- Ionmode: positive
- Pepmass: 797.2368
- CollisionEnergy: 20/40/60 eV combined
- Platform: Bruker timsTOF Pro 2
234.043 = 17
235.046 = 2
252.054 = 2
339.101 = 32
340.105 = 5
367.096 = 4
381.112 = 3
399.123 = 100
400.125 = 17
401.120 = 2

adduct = [2M+H]+
neutral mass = 398.1146
formula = C20H19ClN4O3
precursor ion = C40H39Cl2N8O6+
groups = ester; amide; methoxy; benzene ring; aryl chloride
name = methyl 2-{3-[1-(2-chlorophenyl)-5-ethyl-1H-1,2,4-triazole-3-amido]phenyl}acetate
smiles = CCc1nc(C(=O)Nc2cccc(CC(=O)OC)c2)nn1-c1ccccc1Cl
